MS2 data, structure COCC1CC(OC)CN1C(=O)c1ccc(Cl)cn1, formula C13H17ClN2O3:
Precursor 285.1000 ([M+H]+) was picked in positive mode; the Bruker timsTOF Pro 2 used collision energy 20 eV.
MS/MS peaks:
#Mass;Relative intensity;Annotation
97.066;4.0;C6H9O+
111.996;2.5;C5H3ClN+
139.991;8.3;C6H3ClNO+
213.043;2.4;C9H10ClN2O2+
221.048;10.4;C11H10ClN2O+
253.074;100.0;C12H14ClN2O2+
285.101;12.4;C13H18ClN2O3+
